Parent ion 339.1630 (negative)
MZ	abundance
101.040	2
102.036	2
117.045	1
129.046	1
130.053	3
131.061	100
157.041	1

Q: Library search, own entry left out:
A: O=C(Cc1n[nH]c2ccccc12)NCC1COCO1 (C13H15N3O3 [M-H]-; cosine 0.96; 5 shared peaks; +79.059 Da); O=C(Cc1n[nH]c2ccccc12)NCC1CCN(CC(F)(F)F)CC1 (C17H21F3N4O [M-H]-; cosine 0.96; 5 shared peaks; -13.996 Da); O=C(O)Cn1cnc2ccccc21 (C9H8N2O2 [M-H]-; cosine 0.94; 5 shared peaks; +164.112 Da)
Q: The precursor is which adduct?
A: [M-H]-
Q: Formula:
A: C19H21FN4O
Q: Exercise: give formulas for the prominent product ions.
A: 131.061 C8H7N2-; 130.053 C8H6N2-
Q: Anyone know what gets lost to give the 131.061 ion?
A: C11H13FN2O
Q: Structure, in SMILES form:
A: CN(C)Cc1ccc(CNC(=O)Cc2n[nH]c3ccccc23)cc1F
Q: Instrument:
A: Bruker timsTOF Pro 2
Q: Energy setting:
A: 40 eV
Q: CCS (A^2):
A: 189.1
